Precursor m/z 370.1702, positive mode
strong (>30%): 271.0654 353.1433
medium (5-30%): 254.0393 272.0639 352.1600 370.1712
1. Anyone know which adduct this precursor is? [M+H]+
2. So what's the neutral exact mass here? 369.1623
3. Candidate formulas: C20H29Cl2NO (+0.8 ppm), C19H23N5OS (+1.6 ppm), C24H20FN3 (-3.3 ppm), C19H20FN5O2 (+7.6 ppm); 63 CHNOPSFCl formulas within 10 ppm
4. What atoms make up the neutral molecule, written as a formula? C19H23N5OS
5. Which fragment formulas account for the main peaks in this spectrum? 353.1433 C19H21N4OS+, 352.1600 C19H22N5S+, 271.0654 C13H11N4OS+, 254.0393 C13H8N3OS+
6. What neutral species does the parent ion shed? H3N (ammonia) to 353.1433, H2O (water) to 352.1600
7. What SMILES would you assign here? CCC(N)(CC)CNC(=O)c1csc(-c2cnn(-c3ccccc3)c2)n1
8. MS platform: Bruker timsTOF Pro 2
9. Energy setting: 20 eV
10. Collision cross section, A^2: 201.4
